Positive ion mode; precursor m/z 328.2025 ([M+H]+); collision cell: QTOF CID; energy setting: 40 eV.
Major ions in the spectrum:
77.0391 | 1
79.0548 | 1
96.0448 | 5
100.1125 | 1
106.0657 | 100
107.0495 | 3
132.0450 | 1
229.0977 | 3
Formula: C19H25N3O2
Smiles: Cc1cc(CC(=O)Nc2ccc(CN3CCCC(C)C3)cc2)no1
